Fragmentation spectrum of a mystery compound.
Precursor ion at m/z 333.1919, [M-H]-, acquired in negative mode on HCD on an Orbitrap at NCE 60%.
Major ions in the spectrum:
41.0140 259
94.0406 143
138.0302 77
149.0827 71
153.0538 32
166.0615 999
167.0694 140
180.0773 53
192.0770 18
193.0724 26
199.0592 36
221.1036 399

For [M-H]- the neutral molecule weighs 333.1919 + 1.0073 = 334.1992.
Mass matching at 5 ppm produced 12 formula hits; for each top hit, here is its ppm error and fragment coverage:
C10H23FN10O2 +0.7 ppm, 79%
C11H27N8O2P -0.8 ppm, 79%
C17H26N4O3 -3.9 ppm, 98%
We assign C17H26N4O3, which fits the MS/MS peaks best (-3.9 ppm; RDBE = 7).
MS2 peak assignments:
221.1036 C10H13N4O2-, loss of C7H12O
180.0773 C8H10N3O2-, loss of C9H15NO
167.0694 C7H9N3O2-, loss of C10H16NO
166.0615 C7H8N3O2-, loss of C10H17NO
153.0538 C6H7N3O2-, loss of C11H18NO
149.0827 C7H9N4-, loss of C10H16O3
138.0302 C5H4N3O2-, loss of C12H21NO
94.0406 C4H4N3-, loss of C13H21NO3
Portions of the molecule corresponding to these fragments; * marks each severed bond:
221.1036 *N1CCC(c2nc(C(=O)OCC)n[nH]2)CC1
153.0538 *C(*)c1nc(C(=O)OCC)n[nH]1
149.0827 *c1n[nH]c(C2CCN(*)CC2)n1
138.0302 *c1nc(C(=O)OCC)n[nH]1
Answer: C17H26N4O3, n1c(C(=O)OCC)n[nH]c1C1CCN(C(=O)C(C)(C=C)CC)CC1
